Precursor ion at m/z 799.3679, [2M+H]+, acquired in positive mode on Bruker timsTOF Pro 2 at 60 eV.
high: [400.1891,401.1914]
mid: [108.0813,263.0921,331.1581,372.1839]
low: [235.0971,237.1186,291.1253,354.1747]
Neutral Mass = 399.1808
Formula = C22H21N7O
Fragments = 400.1891 C22H22N7O+, 263.0921 C15H11N4O+, 235.0971 C14H11N4+
Name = 1-methyl-N-[4-(3-phenyl-1H-1,2,4-triazol-5-yl)phenyl]-4,5,6,7-tetrahydro-1H-1,2,3-benzotriazole-6-carboxamide
Smiles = c1cccc(-c2n[nH]c(-c3ccc(NC(=O)C4CCc5nnn(C)c5C4)cc3)n2)c1
